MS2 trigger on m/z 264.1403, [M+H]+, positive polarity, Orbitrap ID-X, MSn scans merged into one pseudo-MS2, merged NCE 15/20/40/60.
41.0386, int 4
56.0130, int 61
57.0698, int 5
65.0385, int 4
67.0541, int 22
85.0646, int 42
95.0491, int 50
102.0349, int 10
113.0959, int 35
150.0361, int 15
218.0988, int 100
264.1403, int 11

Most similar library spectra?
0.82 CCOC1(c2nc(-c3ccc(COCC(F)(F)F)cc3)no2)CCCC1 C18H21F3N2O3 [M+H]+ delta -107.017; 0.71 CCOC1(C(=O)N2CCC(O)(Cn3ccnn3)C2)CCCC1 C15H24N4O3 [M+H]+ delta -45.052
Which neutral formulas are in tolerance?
C8H18FN7S (+0.7 ppm), C12H19F2NO3 (-1.1 ppm), C15H18FNO2 (+3.3 ppm)
Which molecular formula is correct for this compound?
C12H19F2NO3
Which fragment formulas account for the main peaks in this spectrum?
218.0988 C10H14F2NO2+; 95.0491 C6H7O+; 56.0130 C2H2NO+
Which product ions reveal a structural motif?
57.0698 = butyl cation
Output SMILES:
CCOC1(C(=O)N2CC(OC(F)F)C2)CCCC1
